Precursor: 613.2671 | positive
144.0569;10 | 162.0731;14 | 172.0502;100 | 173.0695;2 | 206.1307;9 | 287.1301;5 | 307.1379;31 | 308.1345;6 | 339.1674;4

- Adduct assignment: [2M+H]+
- Computed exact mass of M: 306.1292
- Neutral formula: C15H16F2N4O
- Which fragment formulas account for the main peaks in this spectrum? 287.1301 C15H16FN4O+; 172.0502 C9H6N3O+
- What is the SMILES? CC1CN(C(=O)c2cccc(-c3ncn[nH]3)c2)CCC1(F)F
- MS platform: Bruker timsTOF Pro 2
- CE: 60 eV
- CCS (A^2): 237.3
